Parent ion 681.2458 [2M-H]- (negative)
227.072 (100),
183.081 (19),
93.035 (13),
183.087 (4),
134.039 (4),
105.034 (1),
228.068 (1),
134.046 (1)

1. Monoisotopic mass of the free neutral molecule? 341.1263
2. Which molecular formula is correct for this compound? C19H19NO5
3. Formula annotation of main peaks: 183.081 C13H11O-; 134.039 C8H6O2-; 93.035 C6H5O-
4. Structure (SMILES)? O=C(O)C1COCCN1C(=O)c1ccc(COc2ccccc2)cc1
5. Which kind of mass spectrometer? Bruker timsTOF Pro 2
6. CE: 60 eV
7. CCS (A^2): 255.7
